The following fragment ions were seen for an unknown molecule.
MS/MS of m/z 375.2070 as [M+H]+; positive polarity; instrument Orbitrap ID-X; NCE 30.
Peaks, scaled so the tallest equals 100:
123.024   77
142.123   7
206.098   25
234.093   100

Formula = C21H27FN2O3
Smiles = O=C(c1ccc(F)cc1)N1CCCC(C(=O)N2CCOC3CCCCC32)C1
